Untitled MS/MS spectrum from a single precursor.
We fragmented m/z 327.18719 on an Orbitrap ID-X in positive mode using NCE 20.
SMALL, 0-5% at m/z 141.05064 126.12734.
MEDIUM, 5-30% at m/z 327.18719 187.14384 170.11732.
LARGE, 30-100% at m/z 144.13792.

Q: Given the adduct [M+H]+, what is the neutral mass? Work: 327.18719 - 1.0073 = 326.1799 Da.
My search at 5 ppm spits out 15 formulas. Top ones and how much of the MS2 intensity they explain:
C11H26N4O7 -0.7 ppm, 92%
C13H31N2O3PS +1.9 ppm, 97%
C17H24F2N2O2 -2.1 ppm, 100%
C12H27FN4O3S +3.4 ppm, 97%
C12H22N8O3 -4.8 ppm, 97%
With C17H24F2N2O2, the peak at m/z 141.05064 becomes C8H7F2+; with C12H22N8O3 it stays unassigned.
C17H24F2N2O2 is favoured by the fragmentation data (-2.1 ppm; RDBE 6).
Product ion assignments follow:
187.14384 C9H19N2O2+, loss of C8H6F2
170.11732 C9H16NO2+, loss of C8H9F2N
144.13792 C8H18NO+, loss of C9H7F2NO
141.05064 C8H7F2+, loss of C9H18N2O2
126.12734 C8H16N+, loss of C9H9F2NO2
Fragment-to-structure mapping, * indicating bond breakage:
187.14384 *NC(=O)N1CCC(CC)(CO)CC1
170.11732 *C(=O)N1CCC(CC)(CO)CC1
144.13792 *N1CCC(CC)(CO)CC1
141.05064 *C(C)c1ccc(F)cc1F
Answer: N-[(1R)-1-(2,4-difluorophenyl)ethyl]-4-ethyl-4-(hydroxymethyl)piperidine-1-carboxamide; C17H24F2N2O2; CCC1(CO)CCN(C(=O)NC(C)c2ccc(F)cc2F)CC1
